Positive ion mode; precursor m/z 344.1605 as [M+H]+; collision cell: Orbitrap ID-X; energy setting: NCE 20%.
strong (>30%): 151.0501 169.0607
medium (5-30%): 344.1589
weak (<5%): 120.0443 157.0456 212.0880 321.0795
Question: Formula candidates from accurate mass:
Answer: C18H21N3O4 (+0.1 ppm), C18H27ClFNS (-1.3 ppm), C12H27Cl2N5O2 (-2.8 ppm); 26 CHNOPSFCl formulas within 5 ppm
Question: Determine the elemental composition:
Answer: C18H21N3O4
Question: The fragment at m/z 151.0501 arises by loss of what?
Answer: C11H15NO2
Question: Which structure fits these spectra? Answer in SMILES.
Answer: CCCCOC(=O)c1ccc(NC(=O)c2cc3n(n2)CCCO3)cc1
